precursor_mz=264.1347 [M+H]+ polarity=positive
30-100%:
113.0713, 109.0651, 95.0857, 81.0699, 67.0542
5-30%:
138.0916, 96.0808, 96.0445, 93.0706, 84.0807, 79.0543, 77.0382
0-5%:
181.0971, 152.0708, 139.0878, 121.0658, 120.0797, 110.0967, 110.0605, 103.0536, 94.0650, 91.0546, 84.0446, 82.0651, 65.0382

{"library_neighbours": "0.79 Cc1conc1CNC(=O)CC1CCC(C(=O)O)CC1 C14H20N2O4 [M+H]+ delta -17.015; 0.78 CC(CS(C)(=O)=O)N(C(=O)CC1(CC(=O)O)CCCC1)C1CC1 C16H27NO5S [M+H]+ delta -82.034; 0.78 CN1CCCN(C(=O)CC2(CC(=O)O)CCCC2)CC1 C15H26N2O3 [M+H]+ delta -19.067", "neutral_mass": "263.1270", "formula": "C13H17N3O3", "fragments": "109.0651 C7H9O+, 95.0857 C7H11+, 81.0699 C6H9+", "smiles": "Cc1cc(CN2C(=O)CC3(CCCC3)NC2=O)no1", "name": "8-[(5-methyl-1,2-oxazol-3-yl)methyl]-6,8-diazaspiro[4.5]decane-7,9-dione", "instrument": "Bruker timsTOF Pro 2", "collision_energy": "40 eV", "ccs": "158.2"}
